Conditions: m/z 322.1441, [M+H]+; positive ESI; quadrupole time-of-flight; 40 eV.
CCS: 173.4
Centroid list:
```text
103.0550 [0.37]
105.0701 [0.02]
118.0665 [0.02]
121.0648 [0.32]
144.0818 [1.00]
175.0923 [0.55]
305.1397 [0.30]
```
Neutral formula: C20H19NO3
Output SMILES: O=c1cc(C(=O)Nc2cc(C)ccc2C)oc2c(C)cc(C)cc12
